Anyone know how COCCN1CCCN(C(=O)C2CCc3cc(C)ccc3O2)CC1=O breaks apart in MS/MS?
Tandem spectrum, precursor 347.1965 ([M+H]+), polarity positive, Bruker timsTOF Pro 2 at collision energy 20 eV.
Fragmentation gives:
102.092: 8,
141.103: 9,
145.134: 17,
147.081: 31,
173.129: 69,
195.114: 6,
227.140: 4,
232.134: 3,
246.113: 13,
315.171: 100,
319.202: 6,
347.197: 92
